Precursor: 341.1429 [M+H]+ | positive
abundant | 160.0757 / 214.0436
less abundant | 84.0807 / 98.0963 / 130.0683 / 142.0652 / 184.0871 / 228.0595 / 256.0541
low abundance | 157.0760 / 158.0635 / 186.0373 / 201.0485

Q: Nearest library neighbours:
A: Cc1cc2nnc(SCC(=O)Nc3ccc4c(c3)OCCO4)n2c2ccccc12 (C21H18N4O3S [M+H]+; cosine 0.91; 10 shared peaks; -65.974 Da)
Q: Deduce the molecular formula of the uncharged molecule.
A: C18H20N4OS
Q: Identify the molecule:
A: 5-methyl[1,2,4]triazolo[4,3-a]quinolin-1-yl 2-oxo-2-piperidin-1-ylethyl sulfide
Q: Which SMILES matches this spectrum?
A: Cc1cc2nnc(SCC(=O)N3CCCCC3)n2c2ccccc12
Q: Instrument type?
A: Orbitrap ID-X
Q: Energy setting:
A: 60% (normalized)
